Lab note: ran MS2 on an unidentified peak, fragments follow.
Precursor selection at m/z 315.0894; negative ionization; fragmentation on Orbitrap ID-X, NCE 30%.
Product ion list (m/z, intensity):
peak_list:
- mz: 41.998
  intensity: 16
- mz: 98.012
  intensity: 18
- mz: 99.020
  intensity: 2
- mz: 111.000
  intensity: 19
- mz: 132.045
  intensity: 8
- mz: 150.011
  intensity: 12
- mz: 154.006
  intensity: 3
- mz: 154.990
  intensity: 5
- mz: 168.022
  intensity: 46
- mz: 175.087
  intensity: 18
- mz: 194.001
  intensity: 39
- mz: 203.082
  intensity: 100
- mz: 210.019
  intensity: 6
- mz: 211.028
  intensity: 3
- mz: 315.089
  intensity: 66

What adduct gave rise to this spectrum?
[M-H]-
What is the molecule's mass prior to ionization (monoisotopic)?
316.0979
What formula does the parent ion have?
C17H16ClN2O2-
Propose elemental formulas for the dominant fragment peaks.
203.082 C11H11N2O2-; 194.001 C9H5ClNO2-; 168.022 C8H7ClNO-; 111.000 C6H4Cl-; 98.012 C3H2N2O2-
Marker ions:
41.998 = cyanate
Chemical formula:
C17H17ClN2O2
DBE:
10
Functional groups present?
amide; benzene ring; aryl chloride
Inferred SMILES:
CC(NC(=O)CNC(=O)c1cccc(Cl)c1)c1ccccc1
